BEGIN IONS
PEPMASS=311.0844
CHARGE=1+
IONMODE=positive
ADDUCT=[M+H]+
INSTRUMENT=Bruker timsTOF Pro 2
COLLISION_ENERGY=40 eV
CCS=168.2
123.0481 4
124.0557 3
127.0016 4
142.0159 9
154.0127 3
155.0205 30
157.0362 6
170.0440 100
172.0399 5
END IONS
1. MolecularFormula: C12H14F4N2OS
2. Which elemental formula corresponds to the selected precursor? C12H15F4N2OS+
3. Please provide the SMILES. CSc1ccc(NCC(=O)N(C)CC(F)(F)F)cc1F
